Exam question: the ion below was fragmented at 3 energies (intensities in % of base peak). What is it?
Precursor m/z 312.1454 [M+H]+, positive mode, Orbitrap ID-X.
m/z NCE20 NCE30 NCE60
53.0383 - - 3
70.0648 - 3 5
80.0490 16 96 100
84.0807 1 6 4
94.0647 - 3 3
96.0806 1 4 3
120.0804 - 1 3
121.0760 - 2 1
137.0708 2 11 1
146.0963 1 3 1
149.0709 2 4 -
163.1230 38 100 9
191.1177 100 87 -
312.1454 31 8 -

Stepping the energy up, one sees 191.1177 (C11H15N2O+) lose its lead to 80.0490 (C5H6N+).
- Annotated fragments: 191.1177 C11H15N2O+; 163.1230 C10H15N2+; 137.0708 C7H9N2O+; 80.0490 C5H6N+
- Molecular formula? C16H17N5O2
- What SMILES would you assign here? N#Cc1nccnc1OC1CCCN(C(=O)Cn2cccc2)C1
